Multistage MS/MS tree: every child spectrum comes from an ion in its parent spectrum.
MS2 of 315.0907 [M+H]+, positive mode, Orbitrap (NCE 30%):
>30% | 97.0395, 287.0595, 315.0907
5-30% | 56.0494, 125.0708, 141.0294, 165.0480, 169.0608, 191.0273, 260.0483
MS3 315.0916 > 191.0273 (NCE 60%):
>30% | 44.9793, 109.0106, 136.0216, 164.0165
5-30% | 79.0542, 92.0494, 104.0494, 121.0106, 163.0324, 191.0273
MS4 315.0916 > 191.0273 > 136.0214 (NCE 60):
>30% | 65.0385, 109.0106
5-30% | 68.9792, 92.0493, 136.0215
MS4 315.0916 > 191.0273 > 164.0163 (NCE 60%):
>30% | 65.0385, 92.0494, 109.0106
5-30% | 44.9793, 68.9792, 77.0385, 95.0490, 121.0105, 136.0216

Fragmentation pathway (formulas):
C15H15N4O2S+ -(C6H8N2O)-> C9H7N2OS+ -(C2HNO)-> C7H6NS+
C15H15N4O2S+ -(C6H8N2O)-> C9H7N2OS+ -(CHN)-> C8H6NOS+
- Based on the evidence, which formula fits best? C15H14N4O2S
- Annotation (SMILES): CCOc1cc(C(=O)Nc2nc3c(C)cccc3s2)ncn1
